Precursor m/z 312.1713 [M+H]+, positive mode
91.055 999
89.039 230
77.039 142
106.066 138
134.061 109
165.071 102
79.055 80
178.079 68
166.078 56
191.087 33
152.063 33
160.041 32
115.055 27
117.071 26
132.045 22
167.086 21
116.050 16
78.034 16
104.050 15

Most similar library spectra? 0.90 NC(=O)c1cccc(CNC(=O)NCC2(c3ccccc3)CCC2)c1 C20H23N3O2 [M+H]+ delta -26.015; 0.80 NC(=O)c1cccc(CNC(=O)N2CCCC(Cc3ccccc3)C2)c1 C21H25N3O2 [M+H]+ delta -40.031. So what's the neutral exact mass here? 311.1634. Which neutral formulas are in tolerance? C18H21N3O2 (+2.1 ppm), C15H25ClF3N (+4.1 ppm), C13H22ClN7 (+4.8 ppm), C11H18FN9O (+7.0 ppm), C12H26ClN3O4 (+9.1 ppm); 26 CHNOPSFCl formulas within 10 ppm. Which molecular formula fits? C18H21N3O2. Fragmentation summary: 134.061 C8H8NO+, 106.066 C7H8N+, 91.055 C7H7+, 89.039 C7H5+, 77.039 C6H5+. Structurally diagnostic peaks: 91.055 = benzyl/tropylium; 77.039 = phenyl. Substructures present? amide, urea, benzene ring. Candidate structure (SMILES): NC(=O)c1cccc(CNC(=O)NCCCc2ccccc2)c1. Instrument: Bruker timsTOF Pro 2. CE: 60 eV. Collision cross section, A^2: 169.3.
